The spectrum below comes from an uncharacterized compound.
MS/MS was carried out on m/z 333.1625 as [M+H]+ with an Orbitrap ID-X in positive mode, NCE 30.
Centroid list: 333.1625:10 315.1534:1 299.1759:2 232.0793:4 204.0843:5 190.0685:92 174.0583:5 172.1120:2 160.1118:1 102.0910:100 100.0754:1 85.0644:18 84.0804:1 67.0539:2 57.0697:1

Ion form [M+H]+; neutral M computed as 333.1625 - 1.0073 = 332.1552.
Tolerance 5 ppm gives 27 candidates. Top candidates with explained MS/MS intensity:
C8H22F2N8O2S -0.7 ppm, 99%
C10H20N8O5 -1.3 ppm, 96%
C18H24N2O2S -1.9 ppm, 100%
C9H26FN6O2PS -2.2 ppm, 100%
C11H21FN8OS +2.8 ppm, 97%
Candidate C18H24N2O2S preferred (-1.9 ppm, RDBE 8); candidates such as C9H26FN6O2PS achieve the same coverage only with more heteroatom kinds.
Which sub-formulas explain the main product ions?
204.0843 C12H14NS+, loss of C6H11NO2
190.0685 C11H12NS+, loss of C7H13NO2
174.0583 C7H12NO2S+, loss of C11H13N
102.0910 C5H12NO+, loss of C13H13NOS
85.0644 C5H9O+, loss of C13H16N2OS
Fragments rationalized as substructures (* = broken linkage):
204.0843 *CSc1cn(CCC)c2ccccc12
190.0685 *Sc1cn(CCC)c2ccccc12
174.0583 *SCC(=O)NCC1CCCO1
102.0910 *NCC1CCCO1
Assigned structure c1cccc2c(SCC(=O)NCC3CCCO3)cn(CCC)c12; molecular formula C18H24N2O2S.
